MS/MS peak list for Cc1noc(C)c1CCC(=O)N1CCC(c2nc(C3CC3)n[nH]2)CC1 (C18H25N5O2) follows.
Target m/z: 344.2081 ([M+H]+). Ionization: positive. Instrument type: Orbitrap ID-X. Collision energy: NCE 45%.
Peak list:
mz,intensity,formula
193.1446,999,C10H17N4+
152.1051,464,C7H12N4+
165.1130,418,C8H13N4+
178.1211,317,C9H14N4+
70.0647,254,C4H8N+
179.1288,234,C9H15N4+
81.0331,207,C5H5O+
153.1129,197,C7H13N4+
207.1251,182,
177.1131,178,C9H13N4+
232.1557,174,C12H18N5+
